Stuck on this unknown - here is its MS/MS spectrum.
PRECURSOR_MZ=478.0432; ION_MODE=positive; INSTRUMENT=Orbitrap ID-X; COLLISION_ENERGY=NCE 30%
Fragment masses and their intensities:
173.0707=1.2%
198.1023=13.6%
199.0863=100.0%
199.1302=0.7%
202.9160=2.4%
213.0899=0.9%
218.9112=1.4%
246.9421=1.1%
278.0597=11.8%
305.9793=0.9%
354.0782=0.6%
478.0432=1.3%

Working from [M+H]+: M = 478.0432 - 1.0073 = 477.0359 Da.
Elemental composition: C20H20BrN3O4S, +0.3 ppm, RDBE 12.
Assigned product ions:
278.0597 C12H12N3O3S+, loss of C8H9BrO
199.0863 C12H11N2O+, loss of C8H10BrNO3S
198.1023 C12H12N3+, loss of C8H9BrO4S
Portions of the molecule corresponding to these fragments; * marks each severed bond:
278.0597 *S(=O)(=O)NCCn1nc(-c2ccccc2)ccc1=O
199.0863 *CCn1nc(-c2ccccc2)ccc1=O
Correct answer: CCOc1ccc(Br)cc1S(=O)(=O)NCCn1nc(-c2ccccc2)ccc1=O with formula C20H20BrN3O4S
